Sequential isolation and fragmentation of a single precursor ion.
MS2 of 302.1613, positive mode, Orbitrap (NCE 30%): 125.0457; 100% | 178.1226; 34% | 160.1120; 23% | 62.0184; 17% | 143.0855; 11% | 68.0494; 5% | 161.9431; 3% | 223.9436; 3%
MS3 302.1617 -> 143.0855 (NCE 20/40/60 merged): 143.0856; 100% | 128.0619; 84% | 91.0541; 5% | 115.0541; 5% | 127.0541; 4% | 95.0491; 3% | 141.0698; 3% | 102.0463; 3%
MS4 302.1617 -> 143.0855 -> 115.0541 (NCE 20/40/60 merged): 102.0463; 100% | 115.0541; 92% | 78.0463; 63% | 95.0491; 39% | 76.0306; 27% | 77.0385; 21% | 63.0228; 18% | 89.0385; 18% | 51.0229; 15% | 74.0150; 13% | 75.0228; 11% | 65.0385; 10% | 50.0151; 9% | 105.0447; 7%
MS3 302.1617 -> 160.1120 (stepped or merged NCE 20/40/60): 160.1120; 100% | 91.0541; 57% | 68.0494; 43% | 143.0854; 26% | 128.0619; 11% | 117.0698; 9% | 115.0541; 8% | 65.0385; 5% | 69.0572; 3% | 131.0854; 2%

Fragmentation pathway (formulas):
C15H20N5O2+ -(C4H9N5O2)-> C11H11+ -(C2H4)-> C9H7+
C15H20N5O2+ -(C4H6N4O2)-> C11H14N+
How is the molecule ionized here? [M+H]+
Q: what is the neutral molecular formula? C15H19N5O2
Putative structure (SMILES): Cn1nncc1NC(=O)N1CC(O)C(Cc2ccccc2)C1
What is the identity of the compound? rac-(3R,4S)-3-benzyl-4-hydroxy-N-(1-methyl-1H-1,2,3-triazol-5-yl)pyrrolidine-1-carboxamide
